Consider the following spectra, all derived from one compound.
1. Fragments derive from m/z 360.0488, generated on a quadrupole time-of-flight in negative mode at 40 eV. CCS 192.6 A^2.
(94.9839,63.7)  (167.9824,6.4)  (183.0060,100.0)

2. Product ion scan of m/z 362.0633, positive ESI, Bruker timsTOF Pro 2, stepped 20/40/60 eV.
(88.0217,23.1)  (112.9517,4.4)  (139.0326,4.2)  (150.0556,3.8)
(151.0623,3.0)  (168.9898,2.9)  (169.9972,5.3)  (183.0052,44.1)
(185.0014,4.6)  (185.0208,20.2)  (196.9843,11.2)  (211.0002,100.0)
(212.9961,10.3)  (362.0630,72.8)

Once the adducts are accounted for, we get 361.0561 from 360.0488 as [M-H]-; 361.0560 from 362.0633 as [M+H]+.
{"formula": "C16H15N3O3S2", "fragments": "from the [M+H]+ precursor, 211.0002 C8H7N2OS2+; 196.9843 C7H5N2OS2+; 185.0208 C7H9N2S2+; 183.0052 C7H7N2S2+; 169.9972 C6H6N2S2+", "smiles": "O=C(Nc1ccc2c(c1)OCCO2)c1cc2sc(N(C)C)nc2s1", "name": "N-(2,3-dihydro-1,4-benzodioxin-6-yl)-2-(dimethylamino)thieno[2,3-d][1,3]thiazole-5-carboxamide"}
